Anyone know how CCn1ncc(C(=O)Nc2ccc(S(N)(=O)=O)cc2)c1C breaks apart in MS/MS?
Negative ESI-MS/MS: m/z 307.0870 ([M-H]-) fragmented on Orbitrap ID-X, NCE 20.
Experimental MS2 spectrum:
"质荷比","相对强度 (%)","归属"
"109.077","2","C6H9N2-"
"171.024","13","C6H7N2O2S-"
"197.003","8","C7H5N2O3S-"
"307.087","100","C13H15N4O3S-"
